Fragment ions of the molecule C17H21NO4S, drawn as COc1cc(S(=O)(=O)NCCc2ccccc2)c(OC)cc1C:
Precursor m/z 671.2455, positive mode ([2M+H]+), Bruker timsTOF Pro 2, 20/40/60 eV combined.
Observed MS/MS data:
[91.054 | 10 C7H7+; 105.071 | 47 C8H9+; 123.082 | 16 C8H11O+; 151.076 | 19 C9H11O2+; 167.070 | 9; 336.126 | 100 C17H22NO4S+]
